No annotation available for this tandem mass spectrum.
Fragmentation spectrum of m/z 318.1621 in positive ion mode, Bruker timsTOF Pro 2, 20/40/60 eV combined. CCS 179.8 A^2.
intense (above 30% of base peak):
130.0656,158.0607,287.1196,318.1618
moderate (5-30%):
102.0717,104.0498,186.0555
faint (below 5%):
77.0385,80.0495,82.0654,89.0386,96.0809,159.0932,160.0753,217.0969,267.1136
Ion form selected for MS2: [M+H]+
Suggest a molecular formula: C17H20FN3O2
2D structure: CNCC1CC(F)CN1C(=O)c1oc(-c2ccccc2)nc1C
